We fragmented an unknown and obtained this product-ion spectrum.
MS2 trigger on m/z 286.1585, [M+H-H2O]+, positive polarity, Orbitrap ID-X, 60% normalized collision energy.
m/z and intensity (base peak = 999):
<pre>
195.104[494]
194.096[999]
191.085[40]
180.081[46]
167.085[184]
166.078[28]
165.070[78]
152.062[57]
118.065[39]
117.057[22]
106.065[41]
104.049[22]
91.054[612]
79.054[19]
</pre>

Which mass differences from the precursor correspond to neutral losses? C7H8 (toluene) to 194.096. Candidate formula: C21H21NO. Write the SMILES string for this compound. NC(Cc1ccccc1)C(O)(c1ccccc1)c1ccccc1.
